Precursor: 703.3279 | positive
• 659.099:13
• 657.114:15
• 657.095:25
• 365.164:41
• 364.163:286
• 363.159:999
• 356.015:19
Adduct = [2M+Na]+
Formula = C19H21FN4O
Instrument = Bruker timsTOF Pro 2
Collision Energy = 40 eV
Ccs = 248.6
